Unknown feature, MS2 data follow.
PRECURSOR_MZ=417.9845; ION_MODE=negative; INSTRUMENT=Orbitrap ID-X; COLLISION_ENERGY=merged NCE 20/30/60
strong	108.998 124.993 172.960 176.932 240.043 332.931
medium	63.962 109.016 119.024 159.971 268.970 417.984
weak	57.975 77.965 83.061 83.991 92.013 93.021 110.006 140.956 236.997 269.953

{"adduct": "[M-H]-", "precursor_ion": "C15H14Cl2N3O3S2-", "formula": "C15H15Cl2N3O3S2", "class": "Thioethers / Aryl thioethers", "smiles": "CCCNC(=O)NS(=O)(=O)c1cnccc1Sc1ccc(Cl)c(Cl)c1"}
